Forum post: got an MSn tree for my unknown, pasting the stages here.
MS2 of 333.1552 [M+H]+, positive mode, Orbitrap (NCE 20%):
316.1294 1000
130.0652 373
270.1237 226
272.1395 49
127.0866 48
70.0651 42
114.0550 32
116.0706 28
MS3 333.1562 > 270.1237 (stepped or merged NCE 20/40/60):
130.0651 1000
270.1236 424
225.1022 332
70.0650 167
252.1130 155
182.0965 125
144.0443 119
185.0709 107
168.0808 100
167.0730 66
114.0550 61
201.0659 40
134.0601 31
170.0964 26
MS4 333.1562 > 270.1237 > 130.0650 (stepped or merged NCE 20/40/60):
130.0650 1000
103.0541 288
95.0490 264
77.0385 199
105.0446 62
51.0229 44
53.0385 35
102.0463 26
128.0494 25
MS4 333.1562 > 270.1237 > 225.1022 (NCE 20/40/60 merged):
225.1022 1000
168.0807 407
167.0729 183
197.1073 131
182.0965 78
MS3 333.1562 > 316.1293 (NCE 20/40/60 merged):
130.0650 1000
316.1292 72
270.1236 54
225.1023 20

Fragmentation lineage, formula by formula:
C16H21N4O4+ -(CH5NO2)-> C15H16N3O2+ -(C6H8N2O2)-> C9H8N+
C16H21N4O4+ -(CH5NO2)-> C15H16N3O2+ -(CH3NO)-> C14H13N2O+
C16H21N4O4+ -(H3N)-> C16H18N3O4+
1. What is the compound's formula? C16H20N4O4
2. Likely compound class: Carboxylic acids and derivatives / Amino acids, peptides, and analogues
3. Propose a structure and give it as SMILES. NC(=O)NCCCC(NC(=O)Cn1ccc2ccccc21)C(=O)O
4. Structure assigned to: EiM08-11096
